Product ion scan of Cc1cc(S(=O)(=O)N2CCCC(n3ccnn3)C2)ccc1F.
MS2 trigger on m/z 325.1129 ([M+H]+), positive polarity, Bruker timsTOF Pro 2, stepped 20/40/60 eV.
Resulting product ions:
83.029 : 0.118
109.045 : 0.867
137.051 : 0.087
173.007 : 0.423
202.034 : 0.255
256.081 : 1.000
325.114 : 0.072
Ion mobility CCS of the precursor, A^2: 175.1
